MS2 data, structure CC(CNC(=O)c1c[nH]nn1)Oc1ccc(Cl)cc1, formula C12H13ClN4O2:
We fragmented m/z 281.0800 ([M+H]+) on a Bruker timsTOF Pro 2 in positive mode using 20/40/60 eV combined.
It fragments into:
peak_mz = [68.014, 77.039, 80.050, 82.053, 85.040, 96.020, 97.076, 98.061, 99.000, 111.000, 126.994, 129.011, 141.011, 153.077, 169.042, 189.103]
relInt = [0.08, 0.04, 0.09, 0.06, 0.04, 0.63, 0.04, 0.06, 0.05, 0.12, 0.05, 0.07, 0.19, 1.00, 0.11, 0.11]
